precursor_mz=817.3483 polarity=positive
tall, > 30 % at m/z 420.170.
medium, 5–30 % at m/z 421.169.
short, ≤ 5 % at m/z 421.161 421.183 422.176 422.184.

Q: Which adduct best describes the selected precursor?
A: [2M+Na]+
Q: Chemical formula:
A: C22H24FN3O3
Q: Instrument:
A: Bruker timsTOF Pro 2
Q: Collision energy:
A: 40 eV
Q: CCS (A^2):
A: 285.4
